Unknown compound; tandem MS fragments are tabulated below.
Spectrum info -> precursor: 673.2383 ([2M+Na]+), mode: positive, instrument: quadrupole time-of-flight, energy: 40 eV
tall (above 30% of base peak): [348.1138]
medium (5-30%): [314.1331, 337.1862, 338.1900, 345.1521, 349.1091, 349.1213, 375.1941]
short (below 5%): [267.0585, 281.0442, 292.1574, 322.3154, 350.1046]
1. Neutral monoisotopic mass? 325.1249
2. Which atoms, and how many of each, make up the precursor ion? C36H38N6NaO2S2+
3. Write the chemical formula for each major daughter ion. 348.1138 C18H19N3NaOS+, 267.0585 C15H11N2OS+
4. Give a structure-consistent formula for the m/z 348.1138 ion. C18H19N3NaOS+
5. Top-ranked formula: C18H19N3OS
6. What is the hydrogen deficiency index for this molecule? 11
7. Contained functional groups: amide; nitrile; benzene ring; thiazole
8. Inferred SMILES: Cc1cnc(C(NC(=O)CCc2ccc(C#N)cc2)C2CC2)s1
